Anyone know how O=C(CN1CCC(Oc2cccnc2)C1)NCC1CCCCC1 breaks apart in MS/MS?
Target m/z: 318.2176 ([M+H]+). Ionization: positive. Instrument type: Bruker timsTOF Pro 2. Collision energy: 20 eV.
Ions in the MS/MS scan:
mass	Relative intensity	assignment
82.065	52	C5H8N+
96.044	35	C5H6NO+
177.103	180	C10H13N2O+
223.181	999	C13H23N2O+
318.218	710	C18H28N3O2+
